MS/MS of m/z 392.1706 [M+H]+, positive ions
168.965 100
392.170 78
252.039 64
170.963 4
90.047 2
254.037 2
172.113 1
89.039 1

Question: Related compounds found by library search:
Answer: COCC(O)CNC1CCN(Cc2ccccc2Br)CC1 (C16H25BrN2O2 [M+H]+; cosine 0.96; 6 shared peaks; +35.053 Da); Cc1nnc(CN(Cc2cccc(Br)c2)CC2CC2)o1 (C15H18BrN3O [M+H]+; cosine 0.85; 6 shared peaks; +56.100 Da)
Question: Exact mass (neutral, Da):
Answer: 391.1623
Question: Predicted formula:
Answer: C20H30BrN3
Question: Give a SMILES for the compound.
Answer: NC1CC2CCCC(C1)N2C1CCN(Cc2ccccc2Br)CC1
Question: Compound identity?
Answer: 9-{1-[(2-bromophenyl)methyl]piperidin-4-yl}-9-azabicyclo[3.3.1]nonan-3-amine
Question: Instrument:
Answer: Bruker timsTOF Pro 2
Question: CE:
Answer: 20/40/60 eV combined
Question: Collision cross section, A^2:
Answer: 176.6
